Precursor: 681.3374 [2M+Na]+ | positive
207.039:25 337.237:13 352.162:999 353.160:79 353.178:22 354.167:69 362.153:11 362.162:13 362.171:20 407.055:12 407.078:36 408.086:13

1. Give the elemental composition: C18H23N3O3
2. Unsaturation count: 9
3. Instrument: Bruker timsTOF Pro 2
4. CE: 20/40/60 eV combined
5. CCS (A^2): 251.7
